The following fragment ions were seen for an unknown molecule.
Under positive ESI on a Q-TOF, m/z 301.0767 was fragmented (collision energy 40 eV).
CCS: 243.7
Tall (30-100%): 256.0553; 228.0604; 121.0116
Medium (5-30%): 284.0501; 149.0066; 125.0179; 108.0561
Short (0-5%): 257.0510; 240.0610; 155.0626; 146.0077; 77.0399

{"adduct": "[M+H]+", "formula": "C14H12N4O2S", "smiles": "Cn1cc(-c2nc(-c3ccc(O)c(C(N)=O)c3)cs2)cn1"}
